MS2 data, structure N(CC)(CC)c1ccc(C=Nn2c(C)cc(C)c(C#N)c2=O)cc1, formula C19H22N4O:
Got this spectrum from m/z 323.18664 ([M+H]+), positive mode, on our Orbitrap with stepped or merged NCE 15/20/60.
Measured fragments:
Strong, > 30 %: 175.12303 | Medium, 5–30 %: 79.05409 105.06972 120.08063 131.06027 133.08844 145.07585 159.09151 323.18690 | Weak, ≤ 5 %: 91.05409 93.06973 118.06501 119.07279 147.09153 148.11190 173.10733
